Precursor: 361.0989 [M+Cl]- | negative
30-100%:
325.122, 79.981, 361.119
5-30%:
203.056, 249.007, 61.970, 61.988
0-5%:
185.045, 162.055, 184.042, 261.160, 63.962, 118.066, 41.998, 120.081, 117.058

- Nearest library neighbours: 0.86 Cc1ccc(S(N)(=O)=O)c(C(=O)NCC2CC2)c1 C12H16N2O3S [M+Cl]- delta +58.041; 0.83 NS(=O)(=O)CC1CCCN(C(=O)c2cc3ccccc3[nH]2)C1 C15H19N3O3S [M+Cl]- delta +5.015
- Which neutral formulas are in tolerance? C10H20ClF5N4 (-0.5 ppm), C16H15FN6O (+1.1 ppm), C15H22N2O4S (-1.6 ppm), C16H23FN2S2 (+2.5 ppm); 25 CHNOPSFCl formulas within 5 ppm
- Formula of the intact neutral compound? C15H22N2O4S
- Degrees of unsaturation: 6
- Candidate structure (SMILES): Cc1c(C)cc(C(=O)NC2CCCOCC2)cc1S(N)(=O)=O
- Instrument: Orbitrap ID-X
- Collision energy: stepped or merged NCE 20/30/60
